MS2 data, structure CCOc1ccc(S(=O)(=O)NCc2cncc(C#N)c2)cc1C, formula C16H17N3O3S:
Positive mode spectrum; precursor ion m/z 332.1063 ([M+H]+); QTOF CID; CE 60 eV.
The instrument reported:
mass_to_charge: [77.0263, 77.0386, 78.0338, 79.0545, 91.0537, 103.0299, 104.0372, 105.0449, 106.0525, 107.0492, 108.0572, 117.0451, 118.0532, 132.0556]
ab: [5, 12, 15, 3, 9, 3, 40, 100, 2, 13, 10, 4, 3, 53]
ion: ["C5H3N+", "C6H5+", "C5H4N+", "C6H7+", "C7H7+", "C6H3N2+", "C6H4N2+", "C6H5N2+", "C6H6N2+", "C7H7O+", null, "C7H5N2+", "C7H6N2+", "C7H6N3+"]
CCS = 189.4
